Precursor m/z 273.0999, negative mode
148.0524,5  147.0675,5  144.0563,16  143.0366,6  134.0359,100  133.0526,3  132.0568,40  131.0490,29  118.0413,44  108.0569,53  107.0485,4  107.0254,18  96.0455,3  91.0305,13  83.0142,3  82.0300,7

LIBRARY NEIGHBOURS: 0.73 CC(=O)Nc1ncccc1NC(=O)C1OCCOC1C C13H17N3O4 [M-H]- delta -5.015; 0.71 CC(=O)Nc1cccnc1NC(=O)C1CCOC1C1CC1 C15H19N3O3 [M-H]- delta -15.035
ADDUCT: [M-H]-
FORMULA: C13H14N4O3
FRAGMENTS: 134.0359 C6H4N3O-; 132.0568 C7H6N3-; 118.0413 C6H4N3-; 108.0569 C5H6N3-; 107.0254 C5H3N2O-
GROUPS: amide, pyridine
SMILES: C(=O)(Nc1ncccc1NC(C)=O)c1c(C)noc1C
INSTRUMENT: Bruker timsTOF Pro 2
COLLISION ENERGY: 60 eV
CCS: 162.3
